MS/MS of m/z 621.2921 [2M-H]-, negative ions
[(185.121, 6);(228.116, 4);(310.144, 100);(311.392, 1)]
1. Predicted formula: C15H17N7O
2. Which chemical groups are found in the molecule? amide, benzene ring, pyrazole
3. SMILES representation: n1n[nH]c(CNC(=O)c2cc(C(C)C)n(-c3ccccc3)n2)n1
4. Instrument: Bruker timsTOF Pro 2
5. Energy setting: 40 eV
6. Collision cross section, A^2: 240.8
